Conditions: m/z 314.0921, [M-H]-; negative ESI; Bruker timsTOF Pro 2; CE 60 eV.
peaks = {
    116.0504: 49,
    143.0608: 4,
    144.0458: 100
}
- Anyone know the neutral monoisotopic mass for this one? 315.1008
- Molecular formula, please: C19H13N3O2
- State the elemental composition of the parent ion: C19H12N3O2-
- Fragmentation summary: 144.0458 C9H6NO-; 143.0608 C9H7N2-; 116.0504 C8H6N-
- Detected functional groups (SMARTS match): amide, benzene ring, pyridine
- Molecular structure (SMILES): O=C(Nc1cccc2cccnc12)c1cccc2ccc(O)nc12
